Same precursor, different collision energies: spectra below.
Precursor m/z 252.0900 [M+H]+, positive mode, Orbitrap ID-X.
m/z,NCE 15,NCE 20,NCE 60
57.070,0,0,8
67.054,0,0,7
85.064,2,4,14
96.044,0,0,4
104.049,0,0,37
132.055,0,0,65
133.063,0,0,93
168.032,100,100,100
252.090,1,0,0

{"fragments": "168.032 C7H7ClN3+, 133.063 C7H7N3+, 132.055 C7H6N3+, 85.064 C5H9O+", "formula": "C12H14ClN3O", "smiles": "ClCc1nn(C2CCOCC2)c2ncccc12", "name": "3-(Chloromethyl)-1-(tetrahydro-2H-pyran-4-yl)-1H-pyrazolo[3,4-b]pyridine"}
